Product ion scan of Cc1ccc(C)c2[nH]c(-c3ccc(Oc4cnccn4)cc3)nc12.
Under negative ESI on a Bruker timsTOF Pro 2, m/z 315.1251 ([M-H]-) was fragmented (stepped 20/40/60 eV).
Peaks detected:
(95.024 2),(207.092 5),(208.100 16),(234.079 2),(235.088 8),(236.097 56),(246.103 9),(260.118 4),(287.129 11),(315.126 100)
